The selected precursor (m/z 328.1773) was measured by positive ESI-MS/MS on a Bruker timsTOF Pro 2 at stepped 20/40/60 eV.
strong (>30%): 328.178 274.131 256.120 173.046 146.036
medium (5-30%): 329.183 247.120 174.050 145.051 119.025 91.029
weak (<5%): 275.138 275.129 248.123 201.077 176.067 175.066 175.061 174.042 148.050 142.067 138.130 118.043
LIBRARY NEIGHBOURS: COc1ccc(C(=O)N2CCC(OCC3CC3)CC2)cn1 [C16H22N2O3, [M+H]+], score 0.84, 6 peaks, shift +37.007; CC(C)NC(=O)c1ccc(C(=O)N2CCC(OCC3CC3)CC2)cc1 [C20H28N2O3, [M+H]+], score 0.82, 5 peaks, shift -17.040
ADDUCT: [M+H]+
NEUTRAL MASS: 327.1695
FORMULA: C17H21N5O2
PRECURSOR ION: C17H22N5O2+
SMILES: C1CC1COC1CCN(C(=O)c2ccc(-n3cncn3)nc2)CC1
